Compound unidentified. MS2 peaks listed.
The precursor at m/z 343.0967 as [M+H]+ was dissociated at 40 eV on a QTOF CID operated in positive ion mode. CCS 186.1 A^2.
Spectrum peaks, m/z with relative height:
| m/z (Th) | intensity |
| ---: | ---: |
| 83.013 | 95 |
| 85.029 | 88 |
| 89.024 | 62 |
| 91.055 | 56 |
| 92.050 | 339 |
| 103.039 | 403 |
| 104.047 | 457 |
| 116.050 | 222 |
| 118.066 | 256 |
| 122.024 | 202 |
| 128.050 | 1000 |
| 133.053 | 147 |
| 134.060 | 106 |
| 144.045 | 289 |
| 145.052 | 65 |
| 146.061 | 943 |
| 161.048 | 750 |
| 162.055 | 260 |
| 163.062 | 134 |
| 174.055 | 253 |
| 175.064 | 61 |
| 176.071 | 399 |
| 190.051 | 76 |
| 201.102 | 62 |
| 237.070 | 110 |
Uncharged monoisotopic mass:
342.0886
Fragmentation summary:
176.071 C10H10NO2+, 162.055 C9H8NO2+, 161.048 C9H7NO2+, 146.061 C9H8NO+, 144.045 C9H6NO+, 128.050 C9H6N+, 103.039 C4H7O3+, 92.050 C6H6N+
Formula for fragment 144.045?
C9H6NO+
Molecular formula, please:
C14H18N2O6S
Output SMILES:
COC(C)(C(=O)O)C(=O)Nc1cccc(S(=O)(=O)NC2CC2)c1
